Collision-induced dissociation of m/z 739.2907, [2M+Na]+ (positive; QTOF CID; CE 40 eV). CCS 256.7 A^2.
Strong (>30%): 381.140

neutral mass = 358.1504
formula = C17H21F3N2O3
